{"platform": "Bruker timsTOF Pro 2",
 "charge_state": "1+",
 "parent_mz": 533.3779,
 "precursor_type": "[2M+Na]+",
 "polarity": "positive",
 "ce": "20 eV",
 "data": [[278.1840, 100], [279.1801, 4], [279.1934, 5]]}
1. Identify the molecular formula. C13H25N3O2
2. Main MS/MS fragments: 278.1840 C13H25N3NaO2+
